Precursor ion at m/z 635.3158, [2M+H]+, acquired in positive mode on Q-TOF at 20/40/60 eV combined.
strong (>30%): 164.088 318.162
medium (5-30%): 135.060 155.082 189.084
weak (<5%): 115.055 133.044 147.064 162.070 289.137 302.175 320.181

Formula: C17H20FN3O2
Fragments: 135.060 C9H8F+
Smiles: Fc1ccccc1C1(NCc2nnc(C3CCCOC3)o2)CC1
